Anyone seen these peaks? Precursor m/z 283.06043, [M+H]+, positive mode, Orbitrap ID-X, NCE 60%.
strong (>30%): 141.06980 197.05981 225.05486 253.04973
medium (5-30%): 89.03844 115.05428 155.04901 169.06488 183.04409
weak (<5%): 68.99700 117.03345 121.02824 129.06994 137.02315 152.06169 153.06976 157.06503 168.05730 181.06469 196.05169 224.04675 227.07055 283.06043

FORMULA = C16H10O5
CLASS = Isoflavonoids
NP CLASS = Shikimates and Phenylpropanoids / Isoflavonoids
SMILES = O=c1c(-c2ccc3c(c2)OCO3)coc2cc(O)ccc12
NAME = Pseudobaptigenin
